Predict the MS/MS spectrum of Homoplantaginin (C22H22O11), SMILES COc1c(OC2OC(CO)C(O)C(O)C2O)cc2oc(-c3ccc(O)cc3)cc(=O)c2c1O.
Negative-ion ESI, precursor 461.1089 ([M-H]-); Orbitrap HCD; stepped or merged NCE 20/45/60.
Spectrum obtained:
MZ | Int. | assignment
117.0349 | 0.05 | 
135.0088 | 0.03 | 
163.0036 | 0.11 | 
164.9829 | 0.03 | 
183.0451 | 0.03 | 
211.0399 | 0.02 | 
227.0346 | 0.06 | 
255.0293 | 0.20 | C14H7O5-
269.0446 | 0.04 | C15H9O5-
283.0237 | 0.89 | C15H7O6-
284.0315 | 0.10 | C15H8O6-
285.0394 | 0.07 | C15H9O6-
297.0393 | 0.17 | C16H9O6-
298.0469 | 0.05 | C16H10O6-
299.0547 | 0.04 | C16H11O6-
461.1065 | 1.00 | C22H21O11-
